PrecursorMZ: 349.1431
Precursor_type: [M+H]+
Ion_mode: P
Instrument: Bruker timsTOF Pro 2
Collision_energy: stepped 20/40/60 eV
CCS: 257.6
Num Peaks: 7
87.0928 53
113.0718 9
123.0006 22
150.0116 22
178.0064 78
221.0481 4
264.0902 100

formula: C17H21ClN4O2
groups: amide; urea; benzene ring; indole; piperazine; aryl chloride
smiles: C(=O)(c1cc2cc(Cl)ccc2[nH]1)N1CCN(C(=O)NC(C)C)CC1
